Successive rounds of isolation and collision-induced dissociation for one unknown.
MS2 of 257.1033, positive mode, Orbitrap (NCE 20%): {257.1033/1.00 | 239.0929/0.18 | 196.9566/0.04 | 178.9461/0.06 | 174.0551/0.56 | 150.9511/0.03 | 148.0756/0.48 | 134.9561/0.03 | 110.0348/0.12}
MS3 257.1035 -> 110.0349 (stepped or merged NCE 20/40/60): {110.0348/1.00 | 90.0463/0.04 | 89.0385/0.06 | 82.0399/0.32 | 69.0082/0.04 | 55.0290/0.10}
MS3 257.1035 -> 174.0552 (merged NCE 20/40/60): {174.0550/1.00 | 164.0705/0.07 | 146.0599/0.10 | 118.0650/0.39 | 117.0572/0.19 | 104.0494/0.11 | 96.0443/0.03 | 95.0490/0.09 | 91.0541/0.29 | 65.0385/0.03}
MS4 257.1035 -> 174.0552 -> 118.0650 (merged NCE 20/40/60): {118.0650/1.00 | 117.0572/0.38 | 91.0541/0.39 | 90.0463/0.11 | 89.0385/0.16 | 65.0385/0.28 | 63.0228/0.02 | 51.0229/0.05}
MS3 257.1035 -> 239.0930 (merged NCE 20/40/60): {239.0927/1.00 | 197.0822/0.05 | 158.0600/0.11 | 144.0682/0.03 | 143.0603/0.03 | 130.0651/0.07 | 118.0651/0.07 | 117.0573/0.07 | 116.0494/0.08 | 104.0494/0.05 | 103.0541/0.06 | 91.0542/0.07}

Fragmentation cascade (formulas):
C13H13N4O2+ -(C9H9NO)-> C4H4N3O+
C13H13N4O2+ -(C3H5N3)-> C10H8NO2+ -(C2O2)-> C8H8N+
C13H13N4O2+ -(H2O)-> C13H11N4O+
adduct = [M+H]+
formula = C13H12N4O2
smiles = c1cn[nH]c1NC(=O)c1ccc2c(c1)CCC(=O)N2
